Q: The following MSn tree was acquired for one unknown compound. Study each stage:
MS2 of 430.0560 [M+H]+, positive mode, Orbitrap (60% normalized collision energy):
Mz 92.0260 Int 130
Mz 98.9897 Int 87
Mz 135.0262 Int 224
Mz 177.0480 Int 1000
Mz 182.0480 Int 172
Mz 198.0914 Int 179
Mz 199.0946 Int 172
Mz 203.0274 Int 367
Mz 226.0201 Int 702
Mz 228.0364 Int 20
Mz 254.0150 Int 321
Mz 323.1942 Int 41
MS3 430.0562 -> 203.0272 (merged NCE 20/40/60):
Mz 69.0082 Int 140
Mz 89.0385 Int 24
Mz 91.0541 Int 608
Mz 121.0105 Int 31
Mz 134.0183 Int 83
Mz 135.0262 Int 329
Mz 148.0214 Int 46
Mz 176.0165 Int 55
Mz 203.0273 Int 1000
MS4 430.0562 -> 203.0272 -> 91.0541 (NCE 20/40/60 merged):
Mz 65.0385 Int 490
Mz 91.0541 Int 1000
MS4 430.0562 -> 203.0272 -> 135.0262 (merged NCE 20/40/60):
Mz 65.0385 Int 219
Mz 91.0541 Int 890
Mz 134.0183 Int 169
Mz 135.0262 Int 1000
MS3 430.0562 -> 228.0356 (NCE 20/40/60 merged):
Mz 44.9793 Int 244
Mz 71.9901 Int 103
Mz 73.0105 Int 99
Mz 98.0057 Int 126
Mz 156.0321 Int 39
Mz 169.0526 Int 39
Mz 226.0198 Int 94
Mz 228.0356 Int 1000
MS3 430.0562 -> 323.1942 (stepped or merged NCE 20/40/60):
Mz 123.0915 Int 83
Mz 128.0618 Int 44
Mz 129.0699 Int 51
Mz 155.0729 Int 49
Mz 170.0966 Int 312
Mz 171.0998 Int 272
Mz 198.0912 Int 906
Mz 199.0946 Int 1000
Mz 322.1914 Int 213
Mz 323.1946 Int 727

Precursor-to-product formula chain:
C19H17ClN5OS2+ -(C9H10ClN3S)-> C10H7N2OS+
C19H17ClN5OS2+ -(C10H6N2OS)-> C9H11ClN3S+
FORMULA	C19H16ClN5OS2
NAME	2-[2-(4-chloro-3,5-dimethyl-1H-pyrazol-1-yl)-1,3-thiazol-4-yl]-N-(4-phenyl-1,3-thiazol-2-yl)acetamide
SMILES	Cc1nn(-c2nc(CC(=O)Nc3nc(-c4ccccc4)cs3)cs2)c(C)c1Cl
